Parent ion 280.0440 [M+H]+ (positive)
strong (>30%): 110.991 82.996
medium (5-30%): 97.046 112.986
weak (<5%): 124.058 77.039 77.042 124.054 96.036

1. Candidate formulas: C13H10FNO3S (+0.6 ppm), C14H3F2N5 (+3.8 ppm), C10H12Cl2FN3O (+9.2 ppm); 45 CHNOPSFCl formulas within 10 ppm
2. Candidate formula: C13H10FNO3S
3. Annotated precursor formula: C13H11FNO3S+
4. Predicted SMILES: O=C(NC(C(=O)O)c1ccccc1F)c1ccsc1
5. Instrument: Bruker timsTOF Pro 2
6. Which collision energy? 60 eV
7. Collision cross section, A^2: 156.0
